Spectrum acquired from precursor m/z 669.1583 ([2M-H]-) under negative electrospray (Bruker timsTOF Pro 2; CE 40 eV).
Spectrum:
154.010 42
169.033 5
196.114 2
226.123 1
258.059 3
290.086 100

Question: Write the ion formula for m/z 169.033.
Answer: C8H9O2S-
Question: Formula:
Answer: C16H17NO5S
Question: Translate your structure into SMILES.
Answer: COc1ccccc1N(C)S(=O)(=O)c1cccc(CC(=O)O)c1
